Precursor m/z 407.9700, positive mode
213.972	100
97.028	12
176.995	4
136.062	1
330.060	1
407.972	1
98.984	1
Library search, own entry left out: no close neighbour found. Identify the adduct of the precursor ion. [M+H]+. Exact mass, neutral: 406.9630. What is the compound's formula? C10H11BrN5O6P. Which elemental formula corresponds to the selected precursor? C10H12BrN5O6P+. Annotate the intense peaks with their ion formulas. 213.972 C5H5BrN5+; 176.995 C5H6O5P+; 97.028 C5H5O2+. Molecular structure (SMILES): Nc1ncnc2c1nc(Br)n2C1OC2COP(=O)(O)OC2C1O. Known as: 8-Br-cAMP. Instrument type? Orbitrap ID-X. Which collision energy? NCE 30.
